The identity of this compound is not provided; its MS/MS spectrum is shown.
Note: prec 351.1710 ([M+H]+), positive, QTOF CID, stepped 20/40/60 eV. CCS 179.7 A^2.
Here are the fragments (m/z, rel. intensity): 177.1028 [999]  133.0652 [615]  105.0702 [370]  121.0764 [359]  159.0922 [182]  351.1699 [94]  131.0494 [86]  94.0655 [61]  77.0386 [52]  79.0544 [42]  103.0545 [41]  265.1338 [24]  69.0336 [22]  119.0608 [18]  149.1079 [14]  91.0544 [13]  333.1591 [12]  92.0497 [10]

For [M+H]+ the neutral molecule weighs 351.1710 - 1.0073 = 350.1637.
Even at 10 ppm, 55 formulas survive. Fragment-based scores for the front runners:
C14H22N8OS 0.0 ppm, 99%
C18H23FN2O4 -1.3 ppm, 99%
C21H22N2O3 +1.9 ppm, 100%
C15H23N6O2P +4.9 ppm, 100%
C14H19FN8O2 +6.3 ppm, 100%
Result: C21H22N2O3 (+1.9 ppm, RDBE 12). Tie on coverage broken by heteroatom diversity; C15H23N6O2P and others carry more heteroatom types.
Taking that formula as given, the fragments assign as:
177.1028 C10H13N2O+, loss of C11H10O2
159.0922 C10H11N2+, loss of C11H12O3
133.0652 C9H9O+, loss of C12H14N2O2
121.0764 C7H9N2+, loss of C14H14O3
105.0702 C8H9+, loss of C13H14N2O3
Putative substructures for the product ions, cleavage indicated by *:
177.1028 *N1CC(C)C(=O)Nc2ccccc21
133.0652 *C1CCOc2ccccc21
These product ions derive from CC1CN(C(=O)CC2CCOc3ccccc32)c2ccccc2NC1=O, molecular formula C21H22N2O3.
